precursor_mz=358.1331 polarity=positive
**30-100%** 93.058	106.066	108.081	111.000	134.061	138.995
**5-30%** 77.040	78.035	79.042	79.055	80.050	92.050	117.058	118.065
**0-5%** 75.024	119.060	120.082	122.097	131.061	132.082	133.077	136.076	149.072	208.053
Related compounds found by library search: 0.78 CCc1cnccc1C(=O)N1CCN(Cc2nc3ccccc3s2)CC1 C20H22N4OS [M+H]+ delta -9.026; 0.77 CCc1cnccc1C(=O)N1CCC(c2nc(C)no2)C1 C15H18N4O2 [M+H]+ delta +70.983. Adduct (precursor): [M+H]+. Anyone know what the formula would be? C19H20ClN3O2. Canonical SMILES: CCc1cnccc1C(=O)N1CCN(C(=O)c2cccc(Cl)c2)CC1. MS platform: Bruker timsTOF Pro 2. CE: 60 eV.
